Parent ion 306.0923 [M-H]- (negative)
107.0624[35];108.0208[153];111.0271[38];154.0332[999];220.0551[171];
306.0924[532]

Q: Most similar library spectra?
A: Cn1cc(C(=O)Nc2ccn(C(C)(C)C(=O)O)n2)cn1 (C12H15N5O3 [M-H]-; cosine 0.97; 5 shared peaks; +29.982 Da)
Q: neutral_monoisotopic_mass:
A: 307.0991
Q: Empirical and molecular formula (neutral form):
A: C14H17N3O3S
Q: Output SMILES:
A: CCc1ccsc1C(=O)Nc1ccn(C(C)(C)C(=O)O)n1
Q: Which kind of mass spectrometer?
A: Bruker timsTOF Pro 2
Q: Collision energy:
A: stepped 20/40/60 eV
Q: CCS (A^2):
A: 181.7
